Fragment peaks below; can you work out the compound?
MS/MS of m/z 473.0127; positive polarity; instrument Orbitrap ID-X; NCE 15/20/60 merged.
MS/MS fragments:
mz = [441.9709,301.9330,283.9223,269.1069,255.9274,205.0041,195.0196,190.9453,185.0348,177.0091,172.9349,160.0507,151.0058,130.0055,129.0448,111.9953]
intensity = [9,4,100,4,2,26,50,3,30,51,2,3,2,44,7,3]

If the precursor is [M+H]+, then M = 473.0127 - 1.0073 = 472.0054 Da.
Allowing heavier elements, C19H14BrClN6O2 fits at +0.9 ppm (RDBE 15).
Annotated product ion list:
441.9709 C18H10BrClN5O2+, loss of methylamine (CH5N)
283.9223 C9H4BrClN3O+, loss of C10H11N3O
185.0348 C10H5N2O2+, loss of C9H10BrClN4
129.0448 C8H5N2+, loss of C11H10BrClN4O2
111.9953 C5H3ClN+, loss of C14H12BrN5O2
Interpreted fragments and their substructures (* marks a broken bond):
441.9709 *C(=O)c1cc(C#N)cc(C)c1NC(=O)c1cc(Br)nn1-c1ncccc1Cl
283.9223 *C(=O)c1cc(Br)nn1-c1ncccc1Cl
185.0348 *C(=O)Nc1c(C)cc(C#N)cc1C(*)=O
129.0448 *Nc1c(*)cc(C#N)cc1C
This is Cyantraniliprole (C19H14BrClN6O2): CNC(=O)c1cc(C#N)cc(C)c1NC(=O)c1cc(Br)nn1-c1ncccc1Cl
Some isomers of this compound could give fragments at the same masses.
